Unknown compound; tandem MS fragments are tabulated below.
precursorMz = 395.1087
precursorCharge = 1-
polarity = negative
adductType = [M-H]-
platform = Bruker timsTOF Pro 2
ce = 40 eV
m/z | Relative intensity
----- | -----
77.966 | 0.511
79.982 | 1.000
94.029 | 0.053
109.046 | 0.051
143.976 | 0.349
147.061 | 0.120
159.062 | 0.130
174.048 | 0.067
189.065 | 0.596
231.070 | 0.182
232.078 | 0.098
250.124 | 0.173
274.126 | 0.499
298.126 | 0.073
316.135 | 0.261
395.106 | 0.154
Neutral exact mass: 396.1155
Precursor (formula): C18H20FN2O5S-
Which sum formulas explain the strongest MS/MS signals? 316.135 C18H19FNO3-; 274.126 C16H17FNO2-; 250.124 C17H16NO-; 159.062 C11H8F-; 147.061 C10H8F-; 143.976 C4H2NO3S-; 79.982 H2NO2S-; 77.966 NO2S-
What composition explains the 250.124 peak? C17H16NO-
What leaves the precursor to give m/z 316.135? HNO2S
Which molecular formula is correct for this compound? C18H21FN2O5S
What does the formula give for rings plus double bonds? 9
Detected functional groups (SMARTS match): amide; sulfonamide; benzene ring; furan; aryl fluoride
Report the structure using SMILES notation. C1CCOC1CN(Cc1cccc(F)c1)C(=O)c1cc(S(N)(=O)=O)oc1C
State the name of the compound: N-[(3-fluorophenyl)methyl]-2-methyl-N-[(oxolan-2-yl)methyl]-5-sulfamoylfuran-3-carboxamide
